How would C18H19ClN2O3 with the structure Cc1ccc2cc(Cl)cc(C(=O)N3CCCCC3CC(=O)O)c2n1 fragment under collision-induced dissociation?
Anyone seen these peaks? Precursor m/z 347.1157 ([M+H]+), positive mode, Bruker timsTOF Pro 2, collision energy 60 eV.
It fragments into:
114.0471   6
140.0503   26
141.0580   100
149.0164   54
176.0272   71
204.0218   48
Ion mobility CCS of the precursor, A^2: 175.9
